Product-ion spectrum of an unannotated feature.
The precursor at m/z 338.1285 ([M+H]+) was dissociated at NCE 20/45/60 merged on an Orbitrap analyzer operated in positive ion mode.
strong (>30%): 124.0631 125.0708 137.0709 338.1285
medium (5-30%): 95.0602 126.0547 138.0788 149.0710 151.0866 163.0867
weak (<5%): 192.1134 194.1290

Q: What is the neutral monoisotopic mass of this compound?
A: 337.1209
Q: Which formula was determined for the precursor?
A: C14H20N5O3S+
Q: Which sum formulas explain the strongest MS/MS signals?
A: 137.0709 C7H9N2O+, 125.0708 C6H9N2O+, 124.0631 C6H8N2O+
Q: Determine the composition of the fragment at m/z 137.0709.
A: C7H9N2O+
Q: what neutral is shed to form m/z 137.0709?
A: C7H11N3O2S
Q: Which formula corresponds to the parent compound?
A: C14H19N5O3S
Q: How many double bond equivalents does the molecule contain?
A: 8
Q: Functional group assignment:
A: methoxy, aniline nitrogen, sulfonamide, pyridine, piperazine, pyrazole
Q: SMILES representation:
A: COc1ccnc(N2CCN(S(=O)(=O)c3cn[nH]c3C)CC2)c1
